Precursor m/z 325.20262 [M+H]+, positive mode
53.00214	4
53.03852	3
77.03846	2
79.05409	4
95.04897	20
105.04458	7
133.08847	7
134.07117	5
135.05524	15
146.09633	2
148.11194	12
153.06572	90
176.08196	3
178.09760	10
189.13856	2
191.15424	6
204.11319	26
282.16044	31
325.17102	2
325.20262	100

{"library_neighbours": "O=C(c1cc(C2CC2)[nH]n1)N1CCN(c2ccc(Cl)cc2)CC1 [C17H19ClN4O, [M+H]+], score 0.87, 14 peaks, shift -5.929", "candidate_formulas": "C19H24N4O (+1.0 ppm), C16H25FN4O2 (-2.5 ppm), C17H29N2O2P (-4.1 ppm), C9H25FN10S (-4.6 ppm), C18H29ClN2O (-4.6 ppm); 11 CHNOPSFCl formulas within 5 ppm", "formula": "C19H24N4O", "fragments": "282.16044 C17H20N3O+, 204.11319 C11H14N3O+, 135.05524 C7H7N2O+", "name": "1-(3-CYCLOPROPYL-1H-PYRAZOLE-5-CARBONYL)-4-(2,3-DIMETHYLPHENYL)PIPERAZINE", "smiles": "Cc1cccc(N2CCN(C(=O)c3cc(C4CC4)[nH]n3)CC2)c1C", "instrument": "Orbitrap ID-X", "collision_energy": "merged NCE 20/45/60"}
